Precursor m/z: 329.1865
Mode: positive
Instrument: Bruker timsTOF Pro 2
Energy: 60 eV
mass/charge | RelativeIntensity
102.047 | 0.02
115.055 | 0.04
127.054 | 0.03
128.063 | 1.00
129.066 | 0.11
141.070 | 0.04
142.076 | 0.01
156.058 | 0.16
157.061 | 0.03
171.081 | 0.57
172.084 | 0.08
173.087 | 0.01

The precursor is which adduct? [M+H]+. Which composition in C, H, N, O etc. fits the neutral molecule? C19H24N2O3. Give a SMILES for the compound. O=C(N)C1(COC)CCCN1Cc1ccc2cc(OC)ccc2c1.
